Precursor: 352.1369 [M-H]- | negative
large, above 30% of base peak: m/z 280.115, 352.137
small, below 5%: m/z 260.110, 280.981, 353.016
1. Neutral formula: C18H21F2NO4
2. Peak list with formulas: 280.115 C15H16F2NO2-
3. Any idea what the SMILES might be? O=C(O)CCN(CC1CCCO1)C(=O)C1CC1c1cccc(F)c1F
4. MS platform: Bruker timsTOF Pro 2
5. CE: 20 eV
6. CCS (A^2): 193.7
